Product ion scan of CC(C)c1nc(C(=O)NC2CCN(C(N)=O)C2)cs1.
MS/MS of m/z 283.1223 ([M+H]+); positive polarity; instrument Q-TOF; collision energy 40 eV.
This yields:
m/z 153.0489|100.0 <C7H9N2S+>,154.0325|69.0 <C7H8NOS+>,266.0966|12.2 <C12H16N3O2S+>,111.0010|10.5 <C4H3N2S+>,83.9900|7.0 <C3H2NS+>,138.0249|5.4 <C6H6N2S+>,126.0377|4.7 <C6H8NS+>,155.0456|3.9
